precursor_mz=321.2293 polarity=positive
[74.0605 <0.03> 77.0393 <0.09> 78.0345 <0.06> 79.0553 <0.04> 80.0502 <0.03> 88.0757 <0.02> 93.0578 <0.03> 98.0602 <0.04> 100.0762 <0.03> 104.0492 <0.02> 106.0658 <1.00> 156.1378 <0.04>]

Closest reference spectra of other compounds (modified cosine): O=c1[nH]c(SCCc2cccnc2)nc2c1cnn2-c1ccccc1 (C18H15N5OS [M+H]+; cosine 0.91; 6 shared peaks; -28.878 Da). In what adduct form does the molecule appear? [M+H]+. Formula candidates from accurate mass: C14H29FN4O3 (-1.1 ppm), C17H28N4O2 (+2.5 ppm), C17H36OS2 (+4.0 ppm), C12H29ClN8 (+5.2 ppm), C10H25FN10O (+7.3 ppm); 11 CHNOPSFCl formulas within 10 ppm. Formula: C17H28N4O2. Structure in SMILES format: CC(C)CN1CCOC(CNC(=O)NCCc2ccncc2)C1. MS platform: Bruker timsTOF Pro 2. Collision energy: 60 eV. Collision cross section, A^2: 170.7.
